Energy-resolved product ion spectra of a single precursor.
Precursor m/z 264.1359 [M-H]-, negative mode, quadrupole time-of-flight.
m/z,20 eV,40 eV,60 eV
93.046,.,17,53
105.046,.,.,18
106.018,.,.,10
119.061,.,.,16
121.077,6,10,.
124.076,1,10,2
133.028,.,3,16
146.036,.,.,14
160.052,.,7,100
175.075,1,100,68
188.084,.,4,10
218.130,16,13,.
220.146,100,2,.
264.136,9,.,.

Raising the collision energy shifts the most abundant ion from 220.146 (C12H18N3O-) to 160.052 (C8H6N3O-).
FRAGMENTS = 220.146 C12H18N3O-; 218.130 C12H16N3O-; 160.052 C8H6N3O-; 146.036 C7H4N3O-; 121.077 C7H9N2-; 119.061 C7H7N2-; 106.018 C5H2N2O-; 105.046 C6H5N2-
FORMULA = C13H19N3O3
SMILES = CCCN(CC(=O)O)C(=O)c1cncnc1C(C)C
NAME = 2-{1-[4-(propan-2-yl)pyrimidin-5-yl]-N-propylformamido}acetic acid
